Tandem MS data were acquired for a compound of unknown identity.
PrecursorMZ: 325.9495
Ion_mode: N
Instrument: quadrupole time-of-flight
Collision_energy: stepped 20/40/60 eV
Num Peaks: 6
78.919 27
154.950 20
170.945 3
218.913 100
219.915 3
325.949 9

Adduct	[M-H]-
Neutral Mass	326.9565
Formula	C12H10BrNO3S
Smiles	c1cccc(NS(=O)(=O)c2ccc(Br)cc2)c1O
Name	4-bromo-N-(2-hydroxyphenyl)benzene-1-sulfonamide
